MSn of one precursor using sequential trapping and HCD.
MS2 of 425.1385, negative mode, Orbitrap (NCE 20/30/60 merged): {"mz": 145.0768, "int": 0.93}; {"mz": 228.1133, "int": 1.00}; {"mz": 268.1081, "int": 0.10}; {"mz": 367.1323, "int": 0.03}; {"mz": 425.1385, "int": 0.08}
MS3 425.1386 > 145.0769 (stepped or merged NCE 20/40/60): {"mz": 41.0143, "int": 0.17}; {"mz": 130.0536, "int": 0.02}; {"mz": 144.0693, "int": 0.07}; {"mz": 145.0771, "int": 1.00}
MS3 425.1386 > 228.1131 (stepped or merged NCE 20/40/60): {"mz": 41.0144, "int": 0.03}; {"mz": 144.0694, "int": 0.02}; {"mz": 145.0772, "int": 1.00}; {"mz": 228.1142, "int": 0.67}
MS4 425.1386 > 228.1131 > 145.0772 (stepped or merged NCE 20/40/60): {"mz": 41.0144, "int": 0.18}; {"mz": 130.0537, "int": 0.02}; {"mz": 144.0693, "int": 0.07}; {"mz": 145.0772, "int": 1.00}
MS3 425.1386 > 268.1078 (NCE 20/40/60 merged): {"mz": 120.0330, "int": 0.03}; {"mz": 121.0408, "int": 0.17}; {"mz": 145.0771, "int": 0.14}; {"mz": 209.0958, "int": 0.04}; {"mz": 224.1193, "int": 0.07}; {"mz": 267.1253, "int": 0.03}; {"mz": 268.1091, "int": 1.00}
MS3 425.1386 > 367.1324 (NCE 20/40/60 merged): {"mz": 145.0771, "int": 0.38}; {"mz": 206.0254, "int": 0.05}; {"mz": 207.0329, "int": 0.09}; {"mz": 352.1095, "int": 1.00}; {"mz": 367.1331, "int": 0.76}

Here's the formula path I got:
C22H22ClN4O3- -(C7H8ClNO)-> C15H14N3O2-
C22H22ClN4O3- -(C2H2O2)-> C20H20ClN4O-
1. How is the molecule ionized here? [M-H]-
2. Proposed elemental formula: C22H23ClN4O3
3. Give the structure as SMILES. COc1ccc(NC(=O)Cn2c(Nc3cc(C)cc(C)c3)nc(C)cc2=O)cc1Cl
